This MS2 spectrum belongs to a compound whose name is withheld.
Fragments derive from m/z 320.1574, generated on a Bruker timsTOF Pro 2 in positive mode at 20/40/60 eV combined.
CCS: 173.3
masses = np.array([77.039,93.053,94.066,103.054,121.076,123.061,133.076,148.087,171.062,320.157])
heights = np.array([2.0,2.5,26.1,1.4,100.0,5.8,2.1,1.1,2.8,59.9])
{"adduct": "[M+H]+", "neutral_mass": "319.1496", "fragments": "123.061 C8H8F+, 121.076 C7H9N2+", "formula": "C17H19F2N3O", "rdbe": "9", "groups": "tertiary amine; aniline nitrogen; benzene ring; pyridine", "smiles": "c1c(C)ccc(OC(F)F)c1CN1CCc2nccc(N)c2C1"}
